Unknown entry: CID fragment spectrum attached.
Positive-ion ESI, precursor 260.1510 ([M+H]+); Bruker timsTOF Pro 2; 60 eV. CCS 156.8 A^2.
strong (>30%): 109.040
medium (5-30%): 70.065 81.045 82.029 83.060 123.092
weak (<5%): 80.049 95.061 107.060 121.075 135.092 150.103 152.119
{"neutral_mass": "259.1433", "fragments": "109.040 C5H5N2O+; 82.029 C4H4NO+; 81.045 C4H5N2+", "formula": "C13H17N5O", "rdbe": "8", "name": "1-(5-methyl-1H-pyrazole-4-carbonyl)-3-(1H-pyrazol-5-yl)piperidine", "smiles": "Cc1[nH]ncc1C(=O)N1CCCC(c2ccn[nH]2)C1"}
